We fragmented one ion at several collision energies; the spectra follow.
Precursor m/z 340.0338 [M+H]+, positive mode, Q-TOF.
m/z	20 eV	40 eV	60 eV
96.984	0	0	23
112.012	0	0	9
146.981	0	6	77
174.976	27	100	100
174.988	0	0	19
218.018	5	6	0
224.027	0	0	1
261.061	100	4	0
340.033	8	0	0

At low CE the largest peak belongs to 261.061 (C11H12ClF2N2O+); by high CE, 174.976 (C7H2ClF2O+) is largest.
Fragment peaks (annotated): 261.061 C11H12ClF2N2O+, 174.976 C7H2ClF2O+, 146.981 C6H2ClF2+. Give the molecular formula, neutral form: C11H12ClF2N3O3S. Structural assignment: NS(=O)(=O)N1CCN(C(=O)c2cc(F)c(Cl)cc2F)CC1.
